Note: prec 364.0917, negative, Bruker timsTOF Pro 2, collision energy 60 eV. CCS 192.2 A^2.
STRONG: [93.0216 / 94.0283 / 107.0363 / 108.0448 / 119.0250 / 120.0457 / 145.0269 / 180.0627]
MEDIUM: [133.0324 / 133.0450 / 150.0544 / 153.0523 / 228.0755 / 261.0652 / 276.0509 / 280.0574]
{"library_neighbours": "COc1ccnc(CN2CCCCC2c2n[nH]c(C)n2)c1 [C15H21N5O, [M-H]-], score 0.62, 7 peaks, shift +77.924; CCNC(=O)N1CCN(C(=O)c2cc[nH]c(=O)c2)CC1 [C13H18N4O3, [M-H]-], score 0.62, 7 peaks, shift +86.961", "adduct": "[M-H]-", "neutral_mass": "365.0987", "formula": "C17H14F3N3O3", "fragments": "180.0627 C10H8F2N-, 119.0250 C6H3N2O-, 108.0448 C6H6NO-, 107.0363 C6H5NO-, 94.0283 C5H4NO-", "smiles": "FC(F)(F)c1ccc(C2C(=O)NCCN2C(=O)c2ncccc2O)cc1", "name": "4-(3-hydroxypyridine-2-carbonyl)-3-[4-(trifluoromethyl)phenyl]piperazin-2-one"}
